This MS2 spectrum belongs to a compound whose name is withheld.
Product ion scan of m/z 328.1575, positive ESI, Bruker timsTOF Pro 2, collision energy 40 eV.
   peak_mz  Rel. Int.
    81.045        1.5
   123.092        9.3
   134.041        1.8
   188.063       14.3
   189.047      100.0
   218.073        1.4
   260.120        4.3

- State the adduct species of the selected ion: [M+H]+
- Formula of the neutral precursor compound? C17H18FN5O
- Functional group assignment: amide, benzene ring, pyrazole, aryl fluoride
- SMILES: CC(CNC(=O)c1ccn(-c2ccc(F)cc2)n1)Cn1cccn1
- Known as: 1-(4-fluorophenyl)-N-[2-methyl-3-(1H-pyrazol-1-yl)propyl]-1H-pyrazole-3-carboxamide
